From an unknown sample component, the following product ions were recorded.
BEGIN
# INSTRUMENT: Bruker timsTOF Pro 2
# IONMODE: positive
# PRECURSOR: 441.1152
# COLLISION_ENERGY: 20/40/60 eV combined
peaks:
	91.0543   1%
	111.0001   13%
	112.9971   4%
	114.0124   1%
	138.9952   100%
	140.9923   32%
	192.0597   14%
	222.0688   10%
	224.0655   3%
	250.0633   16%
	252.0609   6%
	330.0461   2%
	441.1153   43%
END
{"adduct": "[M+H]+", "neutral_mass": "440.1074", "fragments": "250.0633 C13H13ClNO2+, 222.0688 C12H13ClNO+, 192.0597 C9H10N3S+, 138.9952 C7H4ClO+, 111.0001 C6H4Cl+", "formula": "C22H21ClN4O2S", "rdbe": "14", "smiles": "O=C(Nc1nnc(Cc2ccccc2)s1)C1CCCN(C(=O)c2ccc(Cl)cc2)C1", "name": "N-(5-benzyl-1,3,4-thiadiazol-2-yl)-1-(4-chlorobenzoyl)piperidine-3-carboxamide"}
